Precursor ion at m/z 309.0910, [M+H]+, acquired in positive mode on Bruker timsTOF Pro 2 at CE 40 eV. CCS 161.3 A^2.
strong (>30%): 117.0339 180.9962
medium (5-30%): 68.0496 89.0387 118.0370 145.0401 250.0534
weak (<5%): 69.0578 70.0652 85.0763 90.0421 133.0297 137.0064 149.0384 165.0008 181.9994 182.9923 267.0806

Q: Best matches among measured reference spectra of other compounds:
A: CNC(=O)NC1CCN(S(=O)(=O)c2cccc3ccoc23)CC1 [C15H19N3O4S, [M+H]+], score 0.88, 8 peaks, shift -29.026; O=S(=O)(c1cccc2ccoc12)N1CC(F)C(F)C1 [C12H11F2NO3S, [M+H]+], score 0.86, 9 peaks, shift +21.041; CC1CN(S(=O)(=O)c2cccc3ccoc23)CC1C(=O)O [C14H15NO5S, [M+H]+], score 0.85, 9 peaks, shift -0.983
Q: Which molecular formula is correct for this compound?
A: C14H16N2O4S
Q: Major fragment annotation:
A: 180.9962 C8H5O3S+, 117.0339 C8H5O+, 89.0387 C7H5+
Q: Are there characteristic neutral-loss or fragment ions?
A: 70.0652 = pyrrolinium (proline/pyrrolidine immonium)
Q: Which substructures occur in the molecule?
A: amide, sulfonamide, benzene ring, pyrrolidine, furan
Q: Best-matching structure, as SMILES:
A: c12cccc(S(=O)(=O)N3CCC(NC(C)=O)C3)c1occ2
